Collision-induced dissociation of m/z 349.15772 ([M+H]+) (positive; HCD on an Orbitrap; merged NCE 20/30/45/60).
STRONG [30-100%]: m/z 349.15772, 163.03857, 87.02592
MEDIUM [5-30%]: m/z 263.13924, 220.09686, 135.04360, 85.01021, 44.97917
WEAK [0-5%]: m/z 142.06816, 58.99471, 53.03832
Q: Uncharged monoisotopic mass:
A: 348.1508
Q: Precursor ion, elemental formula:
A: C18H25N2O3S+
Q: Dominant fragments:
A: 263.13924 C14H19N2O3+; 220.09686 C12H14NO3+; 163.03857 C9H7O3+; 87.02592 C4H7S+; 44.97917 CHS+
Q: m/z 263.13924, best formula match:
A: C14H19N2O3+
Q: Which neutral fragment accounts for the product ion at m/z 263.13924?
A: C4H6S
Q: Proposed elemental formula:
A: C18H24N2O3S
Q: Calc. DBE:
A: 8
Q: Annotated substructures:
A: ester, amide, methoxy, tertiary amine, thioether, benzene ring
Q: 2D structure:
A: COC(=O)c1ccc(C(=O)N2CCCN(C3CCSC3)CC2)cc1
Q: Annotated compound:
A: methyl 4-[4-(thiolan-3-yl)-1,4-diazepane-1-carbonyl]benzoate
